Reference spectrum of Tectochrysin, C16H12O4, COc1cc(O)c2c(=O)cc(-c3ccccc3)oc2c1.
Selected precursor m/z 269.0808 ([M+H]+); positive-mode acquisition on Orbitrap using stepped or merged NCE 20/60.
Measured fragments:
103.0542, 3; 124.0154, 9; 129.0334, 4 "C9H5O+"
152.0621, 3; 167.0340, 8; 171.0442, 4
181.0650, 3; 197.0599, 6; 226.0629, 56 "C14H10O3+"
254.0577, 6 "C15H10O4+"; 269.0812, 100 "C16H13O4+"
